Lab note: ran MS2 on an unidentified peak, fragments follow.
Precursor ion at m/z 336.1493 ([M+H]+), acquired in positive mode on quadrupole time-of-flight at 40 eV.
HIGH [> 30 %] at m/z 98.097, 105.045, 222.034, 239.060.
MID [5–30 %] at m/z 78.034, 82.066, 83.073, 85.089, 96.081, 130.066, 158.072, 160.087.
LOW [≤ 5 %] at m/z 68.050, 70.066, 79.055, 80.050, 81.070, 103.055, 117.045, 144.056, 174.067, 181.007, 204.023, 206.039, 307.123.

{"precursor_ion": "C15H22N5O2S+", "formula": "C15H21N5O2S", "smiles": "Cc1c(S(=O)(=O)NC2CCNC2(C)C)cnn1-c1ccccn1"}
